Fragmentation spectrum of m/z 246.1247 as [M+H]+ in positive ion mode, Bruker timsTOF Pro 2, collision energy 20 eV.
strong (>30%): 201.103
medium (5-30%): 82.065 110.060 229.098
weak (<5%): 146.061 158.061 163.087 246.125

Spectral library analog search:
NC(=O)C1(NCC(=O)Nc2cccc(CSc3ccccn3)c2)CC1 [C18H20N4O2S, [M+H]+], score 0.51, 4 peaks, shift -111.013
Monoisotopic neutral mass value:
245.1164
State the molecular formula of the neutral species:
C13H15N3O2
Major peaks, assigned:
229.098 C13H13N2O2+; 201.103 C12H13N2O+; 82.065 C5H8N+
Contained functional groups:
amide; secondary amine; nitrile; benzene ring
Tentative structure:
N#Cc1ccccc1OCCNC1(C(N)=O)CC1
